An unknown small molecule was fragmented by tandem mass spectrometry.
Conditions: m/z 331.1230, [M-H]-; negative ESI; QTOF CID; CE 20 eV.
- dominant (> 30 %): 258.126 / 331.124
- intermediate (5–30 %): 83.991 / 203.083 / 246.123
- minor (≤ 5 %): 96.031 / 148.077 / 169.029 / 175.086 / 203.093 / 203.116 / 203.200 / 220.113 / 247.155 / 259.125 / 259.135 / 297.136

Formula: C16H20N4O2S
Smiles: c1cc(OCC2CC2)ncc1CNC(=O)NC(C)c1nccs1
